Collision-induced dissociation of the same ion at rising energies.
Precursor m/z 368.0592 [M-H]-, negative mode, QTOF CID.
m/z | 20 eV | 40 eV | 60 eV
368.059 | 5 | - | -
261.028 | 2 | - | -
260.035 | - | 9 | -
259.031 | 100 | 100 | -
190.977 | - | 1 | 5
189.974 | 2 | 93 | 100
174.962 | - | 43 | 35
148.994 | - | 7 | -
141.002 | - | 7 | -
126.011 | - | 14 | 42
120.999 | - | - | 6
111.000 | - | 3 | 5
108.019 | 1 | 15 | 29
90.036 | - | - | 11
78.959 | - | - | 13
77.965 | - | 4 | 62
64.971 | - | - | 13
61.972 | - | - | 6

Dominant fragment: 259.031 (C10H12ClN2O2S-) at low energy, 189.974 (C6H5ClNO2S-) at high energy.
Main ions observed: 259.031 C10H12ClN2O2S-; 189.974 C6H5ClNO2S-; 174.962 C6H4ClO2S-; 108.019 C4H2N3O-; 77.965 NO2S-; 64.971 HO2S-
Suggest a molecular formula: C14H16ClN5O3S
2D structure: O=C(Nc1cn[nH]c1)N1CCN(S(=O)(=O)c2ccccc2Cl)CC1
